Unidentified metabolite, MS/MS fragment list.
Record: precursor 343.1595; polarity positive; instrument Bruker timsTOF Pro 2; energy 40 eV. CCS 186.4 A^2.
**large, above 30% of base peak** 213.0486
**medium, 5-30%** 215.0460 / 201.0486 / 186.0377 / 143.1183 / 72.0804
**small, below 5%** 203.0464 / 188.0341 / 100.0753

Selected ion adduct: [M+H]+
What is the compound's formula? C18H22N4OS
What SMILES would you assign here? CC(C)NC(=O)CN(C)Cc1c(-c2ccccc2)nc2sccn12
